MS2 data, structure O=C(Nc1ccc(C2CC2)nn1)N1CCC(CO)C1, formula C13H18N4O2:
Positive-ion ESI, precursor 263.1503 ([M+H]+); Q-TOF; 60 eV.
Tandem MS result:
[
67.0425 = 267 (C4H5N+)
67.0545 = 318 (C5H7+)
77.0391 = 317
78.0346 = 341 (C5H4N+)
79.0297 = 1000 (C4H3N2+)
80.0498 = 548 (C5H6N+)
82.0294 = 409 (C4H4NO+)
82.0660 = 391 (C5H8N+)
92.0500 = 973 (C6H6N+)
102.0914 = 288 (C5H12NO+)
107.0249 = 546 (C5H3N2O+)
117.0451 = 492 (C7H5N2+)
119.0610 = 546 (C7H7N2+)
135.0552 = 272
136.0507 = 327 (C6H6N3O+)
162.0668 = 935 (C8H8N3O+)
]
